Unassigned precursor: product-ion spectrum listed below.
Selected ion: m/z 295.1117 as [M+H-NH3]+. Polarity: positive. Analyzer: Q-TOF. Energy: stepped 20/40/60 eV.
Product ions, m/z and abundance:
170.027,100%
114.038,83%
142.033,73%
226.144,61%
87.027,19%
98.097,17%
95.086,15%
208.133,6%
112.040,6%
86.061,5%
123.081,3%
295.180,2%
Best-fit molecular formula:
C14H21N3O3S
Assigned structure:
Cc1sc(=O)n(CC(=O)NC2(C(N)=O)CCCCC2)c1C
